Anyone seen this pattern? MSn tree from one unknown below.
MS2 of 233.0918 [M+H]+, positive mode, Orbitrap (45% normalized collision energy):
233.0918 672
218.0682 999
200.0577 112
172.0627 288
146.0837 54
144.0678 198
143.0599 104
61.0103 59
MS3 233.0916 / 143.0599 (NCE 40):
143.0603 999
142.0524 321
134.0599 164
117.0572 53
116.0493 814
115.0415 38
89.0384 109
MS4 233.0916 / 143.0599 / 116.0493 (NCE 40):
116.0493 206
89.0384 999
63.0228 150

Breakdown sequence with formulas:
C12H13N2O3+, minus C3H6O3 gives C9H7N2+, minus CHN gives C8H6N+
{"formula": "C12H12N2O3", "smiles": "O=C(O)c1ccc2c(c1)NC(=O)C1CCCN21"}
